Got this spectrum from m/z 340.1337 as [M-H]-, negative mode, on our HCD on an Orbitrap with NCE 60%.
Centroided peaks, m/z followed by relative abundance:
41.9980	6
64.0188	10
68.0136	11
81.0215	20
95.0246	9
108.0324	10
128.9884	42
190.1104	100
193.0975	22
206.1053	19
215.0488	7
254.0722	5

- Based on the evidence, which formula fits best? C15H23N3O4S
- Annotation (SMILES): O=C(NC1CCCCC1)c1cc(S(=O)(=O)N2CCOCC2)c[nH]1
